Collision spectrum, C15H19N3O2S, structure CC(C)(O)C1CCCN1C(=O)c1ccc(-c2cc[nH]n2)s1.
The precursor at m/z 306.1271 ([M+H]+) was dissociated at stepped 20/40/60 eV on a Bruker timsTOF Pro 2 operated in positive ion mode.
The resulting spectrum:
strong (>30%): 177.012 288.117
medium (5-30%): 105.045 121.011 122.007 149.017
